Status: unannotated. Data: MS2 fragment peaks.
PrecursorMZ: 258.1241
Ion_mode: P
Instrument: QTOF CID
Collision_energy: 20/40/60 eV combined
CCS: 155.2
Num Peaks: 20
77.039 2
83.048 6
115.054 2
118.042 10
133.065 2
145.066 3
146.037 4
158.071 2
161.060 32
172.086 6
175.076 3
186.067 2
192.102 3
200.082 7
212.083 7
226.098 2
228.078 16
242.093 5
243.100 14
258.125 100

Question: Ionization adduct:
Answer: [M+H-H2O]+
Question: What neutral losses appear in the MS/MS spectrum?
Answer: CH3 (a methyl radical) to 243.100
Question: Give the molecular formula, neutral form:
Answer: C14H17N3O3
Question: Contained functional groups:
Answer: amide, methoxy, benzene ring, pyrazole
Question: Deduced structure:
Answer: COc1cc(CCC(=O)Nc2cc[nH]n2)cc(OC)c1
Question: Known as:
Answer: 3-(3,5-dimethoxyphenyl)-N-(1H-pyrazol-3-yl)propanamide
